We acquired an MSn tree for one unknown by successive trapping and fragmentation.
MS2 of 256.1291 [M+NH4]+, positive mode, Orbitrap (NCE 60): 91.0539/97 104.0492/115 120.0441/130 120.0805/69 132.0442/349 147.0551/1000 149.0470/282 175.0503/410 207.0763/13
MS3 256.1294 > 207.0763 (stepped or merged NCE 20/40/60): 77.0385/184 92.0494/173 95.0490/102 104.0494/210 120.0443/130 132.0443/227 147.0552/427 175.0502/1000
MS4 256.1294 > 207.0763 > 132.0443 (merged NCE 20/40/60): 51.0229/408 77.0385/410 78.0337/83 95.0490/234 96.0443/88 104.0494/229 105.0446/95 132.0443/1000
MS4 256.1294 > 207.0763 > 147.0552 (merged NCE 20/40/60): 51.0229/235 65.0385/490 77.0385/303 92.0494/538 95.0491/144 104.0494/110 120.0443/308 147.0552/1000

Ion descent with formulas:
C11H18N3O4+ -(CH7NO)-> C10H11N2O3+ -(C2H5NO2)-> C8H6NO+
C11H18N3O4+ -(CH7NO)-> C10H11N2O3+ -(C2H4O2)-> C8H7N2O+
FORMULA: C11H14N2O4
CLASS: Benzene and substituted derivatives
SMILES: COC(=O)Nc1ccc(C)c(NC(=O)OC)c1
NAME: Obtucarbamate A
